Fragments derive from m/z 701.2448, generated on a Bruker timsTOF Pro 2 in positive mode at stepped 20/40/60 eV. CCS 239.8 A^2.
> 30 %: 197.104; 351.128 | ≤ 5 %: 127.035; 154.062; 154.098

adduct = [2M+H]+
formula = C16H16F2N4O3
groups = amide; benzene ring; pyrrolidine; aryl fluoride
smiles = c1(N)nnc(C23COCC2CN(C(=O)Cc2ccc(F)cc2F)C3)o1
